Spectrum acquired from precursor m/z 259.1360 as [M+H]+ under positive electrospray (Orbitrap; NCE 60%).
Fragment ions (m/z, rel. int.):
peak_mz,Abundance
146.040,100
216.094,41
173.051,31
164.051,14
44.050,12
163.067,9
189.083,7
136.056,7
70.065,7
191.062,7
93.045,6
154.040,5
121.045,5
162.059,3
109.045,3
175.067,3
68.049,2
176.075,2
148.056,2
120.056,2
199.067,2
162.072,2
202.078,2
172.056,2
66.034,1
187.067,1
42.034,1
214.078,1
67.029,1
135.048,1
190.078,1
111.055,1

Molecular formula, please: C14H15FN4. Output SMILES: Fc1ccc(-c2cncc(N3CCNCC3)n2)cc1.
